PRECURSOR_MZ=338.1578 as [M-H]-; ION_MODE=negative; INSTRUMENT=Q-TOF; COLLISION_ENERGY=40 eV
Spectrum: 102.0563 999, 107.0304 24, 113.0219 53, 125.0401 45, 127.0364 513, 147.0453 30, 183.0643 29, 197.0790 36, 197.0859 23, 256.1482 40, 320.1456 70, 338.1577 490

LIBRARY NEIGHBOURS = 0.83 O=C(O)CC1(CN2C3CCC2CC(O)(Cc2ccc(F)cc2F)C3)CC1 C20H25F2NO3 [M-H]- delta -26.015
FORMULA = C18H23F2NO3
PRECURSOR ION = C18H22F2NO3-
SMILES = c1(CC2(O)CC3CCC(C2)N3CCCC(=O)O)ccc(F)cc1F
